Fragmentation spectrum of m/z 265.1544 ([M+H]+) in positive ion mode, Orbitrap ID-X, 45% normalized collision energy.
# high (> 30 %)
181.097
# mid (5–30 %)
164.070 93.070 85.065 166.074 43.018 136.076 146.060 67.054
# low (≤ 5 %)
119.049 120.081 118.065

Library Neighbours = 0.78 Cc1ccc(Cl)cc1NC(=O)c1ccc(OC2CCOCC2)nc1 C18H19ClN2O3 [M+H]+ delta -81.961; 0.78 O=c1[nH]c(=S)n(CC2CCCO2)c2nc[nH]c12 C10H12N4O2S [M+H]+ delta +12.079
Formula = C14H20N2O3
Fragments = 181.097 C9H13N2O2+, 166.074 C8H10N2O2+, 164.070 C9H10NO2+, 85.065 C5H9O+, 43.018 C2H3O+
Rdbe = 6
Smiles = CC(C)c1cc(C(=O)NC2(C)CCOC2)cc(=O)[nH]1
